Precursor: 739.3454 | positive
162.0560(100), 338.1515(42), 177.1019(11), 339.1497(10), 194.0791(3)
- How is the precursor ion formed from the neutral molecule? [2M+H]+
- Assigned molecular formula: C20H23N3O4
- Annotated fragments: 338.1515 C19H20N3O3+, 177.1019 C10H13N2O+, 162.0560 C9H8NO2+
- Which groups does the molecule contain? ester, amide, lactam, methoxy, benzene ring
- Propose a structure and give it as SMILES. CCc1[nH]c(C(=O)Nc2ccc(N3CCCC3=O)cc2)c(C)c1C(=O)OC
- Instrument: Bruker timsTOF Pro 2
- Collision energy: 60 eV
- CCS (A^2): 272.8
